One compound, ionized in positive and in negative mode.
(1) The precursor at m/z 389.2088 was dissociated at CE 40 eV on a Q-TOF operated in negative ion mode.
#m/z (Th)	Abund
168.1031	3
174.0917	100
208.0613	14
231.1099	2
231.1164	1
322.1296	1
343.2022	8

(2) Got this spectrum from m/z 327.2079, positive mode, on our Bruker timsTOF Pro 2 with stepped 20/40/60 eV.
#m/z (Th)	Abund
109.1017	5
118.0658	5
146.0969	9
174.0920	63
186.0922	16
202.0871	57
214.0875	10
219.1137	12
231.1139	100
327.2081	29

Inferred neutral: 344.2106 from 389.2088 as [M+HCOO]-, 344.2112 from 327.2079 as [M+H-H2O]+
What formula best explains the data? C20H28N2O3. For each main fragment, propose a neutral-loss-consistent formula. from the [M+H-H2O]+ precursor, 231.1139 C13H15N2O2+, 219.1137 C12H15N2O2+, 202.0871 C12H12NO2+, 186.0922 C12H12NO+, 174.0920 C11H12NO+. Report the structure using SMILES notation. CC1(C)CCCC1(O)CNC(=O)Cc1cccc(N2CCCC2=O)c1.
